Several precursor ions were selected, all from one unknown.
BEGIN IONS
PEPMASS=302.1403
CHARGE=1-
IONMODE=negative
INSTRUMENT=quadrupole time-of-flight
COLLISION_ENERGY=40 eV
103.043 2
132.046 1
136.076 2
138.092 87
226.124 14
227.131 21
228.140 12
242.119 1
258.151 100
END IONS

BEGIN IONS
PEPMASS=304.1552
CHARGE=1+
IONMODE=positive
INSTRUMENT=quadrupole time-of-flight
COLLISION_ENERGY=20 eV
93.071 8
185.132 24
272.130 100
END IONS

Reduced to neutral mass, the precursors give 303.1476 from 302.1403 as [M-H]-; 303.1479 from 304.1552 as [M+H]+.
Question: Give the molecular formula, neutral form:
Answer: C17H21NO4
Question: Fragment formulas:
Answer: from the [M+H]+ precursor, 272.130 C16H18NO3+; 93.071 C7H9+
Question: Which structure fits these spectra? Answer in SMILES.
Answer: COCc1cc(NC(=O)C23CCC(CC2)C3)cc(C(=O)O)c1
Question: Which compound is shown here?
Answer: 3-{bicyclo[2.2.1]heptane-1-amido}-5-(methoxymethyl)benzoic acid
